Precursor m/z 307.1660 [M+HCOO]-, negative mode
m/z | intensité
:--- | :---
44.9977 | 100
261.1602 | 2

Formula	C15H22N2O2
Groups	alcohol; urea; benzene ring
Smiles	O=C(NCc1ccccc1)NC1CCCCC1CO
Instrument	Orbitrap ID-X
Collision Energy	20% (normalized)
